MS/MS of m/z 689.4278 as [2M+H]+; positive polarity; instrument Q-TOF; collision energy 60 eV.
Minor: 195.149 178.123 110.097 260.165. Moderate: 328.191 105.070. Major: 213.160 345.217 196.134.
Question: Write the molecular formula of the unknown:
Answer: C20H28N2O3
Question: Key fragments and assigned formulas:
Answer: 345.217 C20H29N2O3+, 328.191 C20H26NO3+, 213.160 C11H21N2O2+, 196.134 C11H18NO2+, 195.149 C11H19N2O+, 178.123 C11H16NO+, 105.070 C8H9+
Question: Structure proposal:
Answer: Cc1cccc(CC(=O)N2CCC(CC3OCCC3C(N)=O)CC2)c1
